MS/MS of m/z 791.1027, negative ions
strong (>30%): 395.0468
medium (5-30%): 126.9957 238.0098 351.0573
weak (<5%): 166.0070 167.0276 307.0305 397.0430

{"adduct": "[2M-H]-", "formula": "C17H17ClN2O5S", "fragments": "351.0573 C16H16ClN2O3S-; 238.0098 C11H9ClNOS-; 126.9957 C6H4ClO-", "groups": "carboxylic acid; amide; benzene ring; morpholine; thiazole; aryl chloride", "smiles": "Cc1nc(COc2ccc(Cl)cc2)sc1C(=O)N1CCOC(C(=O)O)C1", "instrument": "Bruker timsTOF Pro 2", "collision_energy": "stepped 20/40/60 eV", "ccs": "262.7"}
